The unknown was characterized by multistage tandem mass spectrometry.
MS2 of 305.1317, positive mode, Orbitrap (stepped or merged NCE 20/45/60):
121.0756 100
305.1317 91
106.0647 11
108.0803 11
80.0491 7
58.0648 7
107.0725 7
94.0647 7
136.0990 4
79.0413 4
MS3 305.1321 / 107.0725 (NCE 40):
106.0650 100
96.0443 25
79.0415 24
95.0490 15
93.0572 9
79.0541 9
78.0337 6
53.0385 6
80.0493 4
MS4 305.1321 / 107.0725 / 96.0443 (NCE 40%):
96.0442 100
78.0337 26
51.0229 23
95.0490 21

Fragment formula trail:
C16H21N2O2S+, minus C9H12NO2S gives C7H9N+
{"adduct": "[M+H]+", "formula": "C16H20N2O2S", "smiles": "Cc1ccc(C)c(S(=O)(=O)N(C)C(C)c2cccnc2)c1"}
